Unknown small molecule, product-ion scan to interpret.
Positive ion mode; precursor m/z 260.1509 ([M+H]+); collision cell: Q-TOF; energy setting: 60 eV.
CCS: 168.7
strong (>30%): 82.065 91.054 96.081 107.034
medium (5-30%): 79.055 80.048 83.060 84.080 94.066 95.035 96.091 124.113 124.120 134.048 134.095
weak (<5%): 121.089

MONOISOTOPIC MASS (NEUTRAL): 259.1433
Ion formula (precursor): C13H18N5O+
What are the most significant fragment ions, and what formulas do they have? 107.034 C4H3N4+; 96.081 C6H10N+; 91.054 C7H7+; 84.080 C5H10N+; 82.065 C5H8N+
Neutral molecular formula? C13H17N5O
Number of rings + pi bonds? 8
Tentative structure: n1(CC(=O)N(C2CCCC2)C2CC2)cnc(C#N)n1
